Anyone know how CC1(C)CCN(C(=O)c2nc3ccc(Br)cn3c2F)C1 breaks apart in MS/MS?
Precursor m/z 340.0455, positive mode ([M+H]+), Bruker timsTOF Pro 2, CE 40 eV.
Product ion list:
212.947,171 | 240.942,999 | 258.952,51 | 340.047,51
Ion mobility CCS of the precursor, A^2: 166.6
